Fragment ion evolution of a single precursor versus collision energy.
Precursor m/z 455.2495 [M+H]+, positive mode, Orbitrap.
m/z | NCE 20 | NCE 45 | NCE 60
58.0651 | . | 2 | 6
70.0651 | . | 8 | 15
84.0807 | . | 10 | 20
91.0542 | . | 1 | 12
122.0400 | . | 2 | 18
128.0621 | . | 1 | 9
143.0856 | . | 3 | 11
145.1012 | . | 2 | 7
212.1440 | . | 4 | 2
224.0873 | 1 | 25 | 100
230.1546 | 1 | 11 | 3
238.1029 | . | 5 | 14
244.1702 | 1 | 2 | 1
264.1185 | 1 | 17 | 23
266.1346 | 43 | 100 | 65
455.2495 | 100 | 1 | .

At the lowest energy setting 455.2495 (C30H32FN2O+) is the base peak; at the highest, 224.0873 (C15H11FN+) is.
Which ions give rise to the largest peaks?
266.1346 C18H17FN+; 264.1185 C18H15FN+; 238.1029 C16H13FN+; 230.1546 C15H20NO+; 224.0873 C15H11FN+; 143.0856 C11H11+; 91.0542 C7H7+; 84.0807 C5H10N+
Based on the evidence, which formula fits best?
C30H31FN2O
Compound:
Siramesine
Tentative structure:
Fc1ccc(-n2cc(CCCCN3CCC4(CC3)OCc3ccccc34)c3ccccc32)cc1
